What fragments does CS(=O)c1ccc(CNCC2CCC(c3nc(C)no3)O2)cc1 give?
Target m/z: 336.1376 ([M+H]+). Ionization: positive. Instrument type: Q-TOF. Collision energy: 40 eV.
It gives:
Intense: 107.050 | Moderate: 138.014 153.038 [C8H9OS+] | Faint: 77.039 [C6H5+]
CCS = 181.3
